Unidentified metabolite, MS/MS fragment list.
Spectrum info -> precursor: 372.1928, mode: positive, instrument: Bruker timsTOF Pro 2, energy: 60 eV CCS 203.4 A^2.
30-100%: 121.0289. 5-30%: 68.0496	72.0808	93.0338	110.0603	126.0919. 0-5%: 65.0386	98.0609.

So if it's [M+H]+, the molecule itself is 372.1928 - 1.0073 = 371.1855 Da.
Accurate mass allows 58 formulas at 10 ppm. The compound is C20H25N3O4 (+2.7 ppm, 10 rings plus double bonds).
Here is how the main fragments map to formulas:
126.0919 C7H12NO+, loss of C13H14N2O3
121.0289 C7H5O2+, loss of C13H21N3O2
110.0603 C6H8NO+, loss of C14H18N2O3
93.0338 C6H5O+, loss of C14H21N3O3
72.0808 C4H10N+, loss of C16H16N2O4
68.0496 C4H6N+, loss of C16H20N2O4
Portions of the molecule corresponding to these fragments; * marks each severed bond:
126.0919 *CCC(=O)N1CCCC1
121.0289 *Oc1ccc(C(*)=O)cc1
110.0603 *Cc1c(C)noc1C
93.0338 *Oc1ccc(*)cc1
In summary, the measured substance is Cc1noc(C)c1COc1ccc(C(=O)NCCC(=O)N2CCCC2)cc1, of composition C20H25N3O4.
